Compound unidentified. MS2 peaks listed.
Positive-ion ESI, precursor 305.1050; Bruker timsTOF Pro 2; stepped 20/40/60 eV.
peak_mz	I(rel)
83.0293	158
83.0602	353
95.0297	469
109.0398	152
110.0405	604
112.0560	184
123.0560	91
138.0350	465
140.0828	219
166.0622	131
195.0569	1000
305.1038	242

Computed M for [M+H]+: 305.1050 - 1.0073 = 304.0977
formula_candidates=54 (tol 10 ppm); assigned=C14H13FN4O3; error=+1.8 ppm; rdbe=10
Working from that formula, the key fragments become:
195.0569 C9H8FN2O2+, loss of C5H6N2O
138.0350 C7H5FNO+, loss of C7H9N3O2
112.0560 C6H7FN+, loss of C8H7N3O3
110.0405 C6H5FN+, loss of C8H9N3O3
109.0398 C5H5N2O+, loss of C9H9FN2O2
95.0297 C6H4F+, loss of C8H10N4O3
83.0602 C4H7N2+, loss of C10H7FN2O3
Annotation: N(Cc1nc(C2CC2)no1)C(=O)C(=O)Nc1cccc(F)c1, C14H13FN4O3
